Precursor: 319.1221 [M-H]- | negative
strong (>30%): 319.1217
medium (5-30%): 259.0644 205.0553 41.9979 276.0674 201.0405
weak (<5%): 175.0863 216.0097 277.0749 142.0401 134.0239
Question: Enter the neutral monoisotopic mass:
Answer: 320.1307
Question: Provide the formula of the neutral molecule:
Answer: C15H20N4O2S
Question: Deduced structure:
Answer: c1ccc(OC(C)C)c(Nc2nc(=O)[nH]nc2SCCC)c1
Question: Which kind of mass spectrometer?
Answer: Orbitrap ID-X
Question: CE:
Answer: 20% (normalized)
